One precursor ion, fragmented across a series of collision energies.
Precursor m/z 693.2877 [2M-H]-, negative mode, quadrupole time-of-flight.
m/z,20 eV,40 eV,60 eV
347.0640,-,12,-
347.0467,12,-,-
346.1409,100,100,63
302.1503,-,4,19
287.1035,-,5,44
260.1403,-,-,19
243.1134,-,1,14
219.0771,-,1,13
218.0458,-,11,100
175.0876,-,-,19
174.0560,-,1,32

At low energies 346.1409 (C17H20N3O5-) dominates the spectrum; 218.0458 (C11H8NO4-) does so at high energies.
formula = C17H21N3O5
smiles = O=C(C)NC(C)(C)C(=O)NC1CCc2cc(C(=O)O)ccc2NC1=O
